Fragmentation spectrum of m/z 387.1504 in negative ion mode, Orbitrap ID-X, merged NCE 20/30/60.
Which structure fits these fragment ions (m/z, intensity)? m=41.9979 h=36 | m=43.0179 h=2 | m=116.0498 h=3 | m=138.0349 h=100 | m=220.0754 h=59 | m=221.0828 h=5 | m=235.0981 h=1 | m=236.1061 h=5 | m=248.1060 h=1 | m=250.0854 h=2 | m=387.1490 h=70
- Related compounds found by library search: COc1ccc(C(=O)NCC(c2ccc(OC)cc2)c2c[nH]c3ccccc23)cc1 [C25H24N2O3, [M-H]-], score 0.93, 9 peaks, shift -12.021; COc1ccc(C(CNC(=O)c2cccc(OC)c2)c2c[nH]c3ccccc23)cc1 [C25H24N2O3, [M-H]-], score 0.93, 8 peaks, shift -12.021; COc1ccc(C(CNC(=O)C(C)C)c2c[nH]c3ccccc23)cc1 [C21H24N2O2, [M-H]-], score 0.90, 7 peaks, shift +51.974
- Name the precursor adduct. [M-H]-
- How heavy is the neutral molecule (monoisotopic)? 388.1587
- Formula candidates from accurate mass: C14H28O12 (-1.0 ppm), C21H25ClF4 (-1.1 ppm), C24H21FN2O2 (-2.7 ppm), C16H23ClF2N6O (-3.4 ppm), C17H26F5O2P (-3.6 ppm); 58 CHNOPSFCl formulas within 5 ppm
- What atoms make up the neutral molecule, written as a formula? C24H21FN2O2
- The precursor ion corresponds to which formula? C24H20FN2O2-
- Predicted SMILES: COc1ccc(C(CNC(=O)c2ccc(F)cc2)c2c[nH]c3ccccc23)cc1
- So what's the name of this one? 4-fluoro-N-[2-(1H-indol-3-yl)-2-(4-methoxyphenyl)ethyl]benzamide
